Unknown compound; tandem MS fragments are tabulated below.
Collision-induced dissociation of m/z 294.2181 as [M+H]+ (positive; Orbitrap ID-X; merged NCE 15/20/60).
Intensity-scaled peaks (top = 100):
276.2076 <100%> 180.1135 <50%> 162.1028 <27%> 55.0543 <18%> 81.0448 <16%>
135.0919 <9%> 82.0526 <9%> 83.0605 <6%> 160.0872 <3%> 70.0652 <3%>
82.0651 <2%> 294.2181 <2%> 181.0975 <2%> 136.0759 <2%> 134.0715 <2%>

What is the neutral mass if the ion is [M+H]+? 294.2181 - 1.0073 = 293.2108 Da.
6 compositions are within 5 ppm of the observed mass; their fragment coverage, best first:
C16H27N3O2 +1.7 ppm, 99%
C9H27N9S -0.6 ppm, 15%
C13H28FN3O3 -2.2 ppm, 8%
C11H28ClN7 +4.6 ppm, 8%
The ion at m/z 276.2076 discriminates the candidates: C16H27N3O2 gives C16H26N3O+, while C9H27N9S offers no subformula.
Most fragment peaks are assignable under C16H27N3O2, so it is kept (+1.7 ppm, RDBE 5).
MS2 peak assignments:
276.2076 C16H26N3O+, loss of water (H2O)
180.1135 C9H14N3O+, loss of C7H14O
162.1028 C9H12N3+, loss of C7H16O2
135.0919 C8H11N2+, loss of C8H17NO2
82.0526 C4H6N2+, loss of C12H22NO2
81.0448 C4H5N2+, loss of C12H23NO2
55.0543 C4H7+, loss of C12H21N3O2
Observed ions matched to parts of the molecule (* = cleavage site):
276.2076 *C(=O)C(CCCN)Cc1cn(C2CCC(C)CC2)cn1
180.1135 *C(=O)C(CCCN)Cc1cn(*)cn1
82.0526 *Cc1cn(*)cn1
81.0448 *Cc1cn(*)cn1
So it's CC1CCC(n2cnc(CC(CCCN)C(=O)O)c2)CC1, which fits C16H27N3O2.
Class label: Carboxylic acids and derivatives / Amino acids, peptides, and analogues
